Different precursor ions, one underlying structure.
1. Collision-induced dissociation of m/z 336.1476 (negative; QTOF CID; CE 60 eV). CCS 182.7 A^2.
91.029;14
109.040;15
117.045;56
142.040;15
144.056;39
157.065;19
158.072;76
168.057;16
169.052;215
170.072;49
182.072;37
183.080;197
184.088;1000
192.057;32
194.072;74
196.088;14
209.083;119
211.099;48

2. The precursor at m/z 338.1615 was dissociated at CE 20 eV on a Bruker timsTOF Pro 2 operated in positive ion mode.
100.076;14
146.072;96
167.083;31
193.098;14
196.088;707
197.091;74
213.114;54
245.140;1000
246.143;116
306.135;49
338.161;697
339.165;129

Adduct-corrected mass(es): 337.1549 from 336.1476 as [M-H]-; 337.1542 from 338.1615 as [M+H]+.
1. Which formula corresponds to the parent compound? C18H19N5O2
2. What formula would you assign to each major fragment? from the [M+H]+ precursor, 306.135 C17H16N5O+; 245.140 C13H17N4O+; 213.114 C12H13N4+; 196.088 C12H10N3+; 146.072 C8H8N3+
3. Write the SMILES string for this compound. COC1CC(c2nc(-c3cccnc3)c[nH]2)N(C(=O)c2ccc[nH]2)C1
